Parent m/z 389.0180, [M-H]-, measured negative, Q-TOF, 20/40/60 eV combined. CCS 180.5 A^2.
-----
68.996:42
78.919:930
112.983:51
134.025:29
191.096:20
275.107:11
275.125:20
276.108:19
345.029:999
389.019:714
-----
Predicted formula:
C14H19BrN2O4S
Fragment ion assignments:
345.029 C13H18BrN2O2S-, 78.919 Br-
Name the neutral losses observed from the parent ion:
CO2 (carbon dioxide) to 345.029
Give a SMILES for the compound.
CN(C)C1CCCN(S(=O)(=O)c2cc(Br)cc(C(=O)O)c2)C1
